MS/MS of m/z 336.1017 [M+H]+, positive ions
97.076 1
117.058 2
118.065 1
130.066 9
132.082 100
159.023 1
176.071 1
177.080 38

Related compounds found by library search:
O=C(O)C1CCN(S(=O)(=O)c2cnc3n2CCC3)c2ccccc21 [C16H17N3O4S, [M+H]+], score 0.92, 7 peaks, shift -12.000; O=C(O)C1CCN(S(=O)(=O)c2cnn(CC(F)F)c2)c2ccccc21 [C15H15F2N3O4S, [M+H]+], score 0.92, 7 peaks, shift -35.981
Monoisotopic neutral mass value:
335.0940
Which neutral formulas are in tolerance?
C15H17N3O4S (+1.3 ppm), C12H21ClF3NO2S (+3.2 ppm), C12H24ClF2NOS2 (-3.5 ppm), C15H18ClN5S (-8.1 ppm); 75 CHNOPSFCl formulas within 10 ppm
Based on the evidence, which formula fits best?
C15H17N3O4S
Putative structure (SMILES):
Cc1nc(S(=O)(=O)N2CCC(C(=O)O)c3ccccc32)cn1C
Instrument:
Bruker timsTOF Pro 2
Energy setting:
40 eV
CCS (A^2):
167.8
